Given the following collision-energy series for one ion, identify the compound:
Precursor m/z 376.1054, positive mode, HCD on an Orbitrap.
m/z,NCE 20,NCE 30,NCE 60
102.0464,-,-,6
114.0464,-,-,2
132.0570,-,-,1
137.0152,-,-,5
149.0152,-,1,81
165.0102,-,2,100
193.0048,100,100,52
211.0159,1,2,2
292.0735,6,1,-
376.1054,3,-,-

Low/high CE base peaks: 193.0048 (C10H6ClO2+) / 165.0102 (C9H6ClO+).
Question: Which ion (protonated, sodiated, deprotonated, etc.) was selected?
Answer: [M+H]+
Question: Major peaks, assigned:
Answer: 193.0048 C10H6ClO2+; 165.0102 C9H6ClO+; 149.0152 C9H6Cl+
Question: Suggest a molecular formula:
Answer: C18H18ClN3O4
Question: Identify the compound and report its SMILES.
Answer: COC1CC(c2nnc(C)o2)N(C(=O)C2=Cc3cc(Cl)ccc3OC2)C1
